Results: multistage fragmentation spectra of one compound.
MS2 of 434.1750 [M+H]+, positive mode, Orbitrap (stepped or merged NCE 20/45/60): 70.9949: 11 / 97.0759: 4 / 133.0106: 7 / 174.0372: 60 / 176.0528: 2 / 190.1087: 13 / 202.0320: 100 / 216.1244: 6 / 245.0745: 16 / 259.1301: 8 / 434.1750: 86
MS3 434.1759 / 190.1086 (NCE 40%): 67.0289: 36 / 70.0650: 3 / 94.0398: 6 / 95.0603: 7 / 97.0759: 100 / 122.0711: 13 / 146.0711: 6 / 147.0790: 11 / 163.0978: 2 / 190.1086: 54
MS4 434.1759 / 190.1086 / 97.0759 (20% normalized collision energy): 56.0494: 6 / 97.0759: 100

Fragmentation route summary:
C22H24N7OS+, minus C13H12N2OS gives C9H12N5+, minus C4H3N3 gives C5H9N2+
Formula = C22H23N7OS
Smiles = Cc1cc(C)n(-c2cc(NCCNC(=O)c3sc(-c4ccccc4)nc3C)ncn2)n1
